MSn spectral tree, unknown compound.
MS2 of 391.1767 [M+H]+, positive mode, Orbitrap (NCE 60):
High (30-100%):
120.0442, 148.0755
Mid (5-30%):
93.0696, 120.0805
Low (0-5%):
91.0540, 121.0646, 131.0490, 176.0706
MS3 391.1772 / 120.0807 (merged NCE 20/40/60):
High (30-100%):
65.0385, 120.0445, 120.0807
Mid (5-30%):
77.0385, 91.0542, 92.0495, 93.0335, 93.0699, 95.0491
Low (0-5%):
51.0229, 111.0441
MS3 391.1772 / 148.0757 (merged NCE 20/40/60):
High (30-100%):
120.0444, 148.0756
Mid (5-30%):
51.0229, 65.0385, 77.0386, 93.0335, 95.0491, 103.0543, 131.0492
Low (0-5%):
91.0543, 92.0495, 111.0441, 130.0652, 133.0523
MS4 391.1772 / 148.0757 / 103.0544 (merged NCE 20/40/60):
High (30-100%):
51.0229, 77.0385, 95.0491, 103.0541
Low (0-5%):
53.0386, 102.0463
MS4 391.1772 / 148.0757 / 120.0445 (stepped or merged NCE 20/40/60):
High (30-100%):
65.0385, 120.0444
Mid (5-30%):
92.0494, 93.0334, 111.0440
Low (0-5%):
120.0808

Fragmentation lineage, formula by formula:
C22H23N4O3+, minus C14H13N3O3 gives C8H10N+
C22H23N4O3+, minus C13H13N3O2 gives C9H10NO+, minus CH3NO gives C8H7+
C22H23N4O3+, minus C13H13N3O2 gives C9H10NO+, minus C2H4 gives C7H6NO+
Formula: C22H22N4O3
Smiles: c1ccc(CNC(=O)CN2C(=O)C(C)Oc3ccccc32)c(Cn2ccnc2)c1
